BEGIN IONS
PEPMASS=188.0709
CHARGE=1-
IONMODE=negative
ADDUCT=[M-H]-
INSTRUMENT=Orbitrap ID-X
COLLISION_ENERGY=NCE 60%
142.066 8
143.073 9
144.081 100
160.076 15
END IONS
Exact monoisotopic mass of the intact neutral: 189.0790. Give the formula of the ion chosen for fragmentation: C11H10NO2-. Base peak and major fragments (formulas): 160.076 C10H10NO-; 144.081 C10H10N-; 143.073 C10H9N-; 142.066 C10H8N-. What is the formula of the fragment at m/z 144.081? C10H10N-. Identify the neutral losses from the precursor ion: CO (carbon monoxide) to 160.076, CO2 (carbon dioxide) to 144.081, CH2O2 (formic acid (or H2O + CO)) to 142.066. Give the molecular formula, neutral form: C11H11NO2. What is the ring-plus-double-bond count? 7. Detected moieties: carboxylic acid, benzene ring, indole. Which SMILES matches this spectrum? Cc1ccc2[nH]c(C(=O)O)c(C)c2c1.
